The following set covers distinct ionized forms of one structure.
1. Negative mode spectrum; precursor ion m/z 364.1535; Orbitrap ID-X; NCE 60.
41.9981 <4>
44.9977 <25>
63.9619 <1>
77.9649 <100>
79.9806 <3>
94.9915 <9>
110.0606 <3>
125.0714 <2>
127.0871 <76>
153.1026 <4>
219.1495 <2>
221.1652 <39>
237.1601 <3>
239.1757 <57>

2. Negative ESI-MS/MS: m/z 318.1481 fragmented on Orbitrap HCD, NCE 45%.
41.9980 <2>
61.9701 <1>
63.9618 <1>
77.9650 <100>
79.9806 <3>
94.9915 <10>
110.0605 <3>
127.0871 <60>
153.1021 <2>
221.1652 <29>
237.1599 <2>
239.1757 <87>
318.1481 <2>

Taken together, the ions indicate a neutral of 319.1553 from 364.1535 as [M+HCOO]-, 319.1554 from 318.1481 as [M-H]-.
Neutral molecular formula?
C13H25N3O4S
Exercise: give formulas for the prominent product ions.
from the [M+HCOO]- precursor, 239.1757 C13H23N2O2-; 221.1652 C13H21N2O-; 127.0871 C6H11N2O-; 94.9915 H3N2O2S-; 77.9649 NO2S-
Structure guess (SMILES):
NS(=O)(=O)N1CCC(C(=O)NC2CCC(CO)CC2)CC1
